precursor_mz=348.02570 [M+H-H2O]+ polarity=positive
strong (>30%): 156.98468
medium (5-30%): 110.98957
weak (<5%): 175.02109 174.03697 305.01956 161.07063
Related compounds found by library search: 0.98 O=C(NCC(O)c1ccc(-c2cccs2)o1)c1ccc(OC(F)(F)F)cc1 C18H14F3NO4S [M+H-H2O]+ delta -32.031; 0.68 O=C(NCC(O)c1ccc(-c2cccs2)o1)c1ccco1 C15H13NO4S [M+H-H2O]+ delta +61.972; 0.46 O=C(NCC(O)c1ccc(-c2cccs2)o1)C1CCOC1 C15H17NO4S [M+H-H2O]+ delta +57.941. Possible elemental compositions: C17H13ClFNO3S (+0.3 ppm), C13H11F4N3OS2 (+2.8 ppm), C11H14ClFN5O2PS (+3.2 ppm), C11H8N7O6P (+4.4 ppm); 69 CHNOPSFCl formulas within 5 ppm. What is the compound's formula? C17H13ClFNO3S. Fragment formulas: 175.02109 C10H7OS+, 156.98468 C7H3ClFO+. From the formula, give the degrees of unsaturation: 11. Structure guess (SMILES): O=C(NCC(O)c1ccc(-c2ccsc2)o1)c1c(F)cccc1Cl. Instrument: Orbitrap ID-X. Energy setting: NCE 30.
